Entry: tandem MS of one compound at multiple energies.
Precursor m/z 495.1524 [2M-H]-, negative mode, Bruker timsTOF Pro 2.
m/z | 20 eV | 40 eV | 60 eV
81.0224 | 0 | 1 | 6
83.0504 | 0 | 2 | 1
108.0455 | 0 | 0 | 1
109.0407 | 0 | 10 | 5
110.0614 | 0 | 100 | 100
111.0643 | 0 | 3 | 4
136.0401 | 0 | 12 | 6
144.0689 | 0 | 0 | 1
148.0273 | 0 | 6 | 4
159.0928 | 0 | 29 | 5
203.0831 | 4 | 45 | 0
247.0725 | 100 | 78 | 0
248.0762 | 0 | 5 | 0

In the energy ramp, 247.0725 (C12H11N2O4-) starts as the base peak and 110.0614 (C6H8NO-) ends as it.
Exercise: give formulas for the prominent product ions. 247.0725 C12H11N2O4-, 203.0831 C11H11N2O2-, 159.0928 C10H11N2-, 136.0401 C7H6NO2-, 110.0614 C6H8NO-. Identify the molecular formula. C12H12N2O4. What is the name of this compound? 2-methyl-5-{[(1H-pyrrol-2-yl)formamido]methyl}furan-3-carboxylic acid. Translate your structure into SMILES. Cc1oc(CNC(=O)c2ccc[nH]2)cc1C(=O)O.
